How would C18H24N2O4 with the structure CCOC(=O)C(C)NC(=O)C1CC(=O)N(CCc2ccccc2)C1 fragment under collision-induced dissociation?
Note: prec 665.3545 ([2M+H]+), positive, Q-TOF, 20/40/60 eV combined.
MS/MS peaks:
Intense (over 30%)	134.0967 [C9H12N+]; 333.1818 [C18H25N2O4+]
Moderate (5 to 30%)	105.0702 [C8H9+]; 200.0925 [C9H14NO4+]; 259.1446 [C15H19N2O2+]
Faint (up to 5%)	118.0872 [C5H12NO2+]; 126.0561 [C6H8NO2+]; 188.1068 [C12H14NO+]; 216.1021 [C13H14NO2+]; 287.1379 [C16H19N2O3+]
